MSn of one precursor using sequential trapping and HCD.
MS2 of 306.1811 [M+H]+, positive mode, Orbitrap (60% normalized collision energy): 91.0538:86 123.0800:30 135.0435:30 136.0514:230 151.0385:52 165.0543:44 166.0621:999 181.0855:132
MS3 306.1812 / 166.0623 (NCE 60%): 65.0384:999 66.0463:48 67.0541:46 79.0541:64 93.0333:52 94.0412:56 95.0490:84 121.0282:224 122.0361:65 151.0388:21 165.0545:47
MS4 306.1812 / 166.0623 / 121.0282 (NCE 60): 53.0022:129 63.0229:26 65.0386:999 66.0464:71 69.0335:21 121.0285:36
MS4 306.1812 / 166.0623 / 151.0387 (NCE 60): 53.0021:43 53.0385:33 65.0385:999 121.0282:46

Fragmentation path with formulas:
C16H24N3O3+, minus C7H14N3 gives C9H10O3+, minus C2H5O gives C7H5O2+
C16H24N3O3+, minus C7H14N3 gives C9H10O3+, minus CH3 gives C8H7O3+
Which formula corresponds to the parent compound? C16H23N3O3
Structure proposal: COc1ccc(CNCCCn2ccnc2)c(OC)c1OC
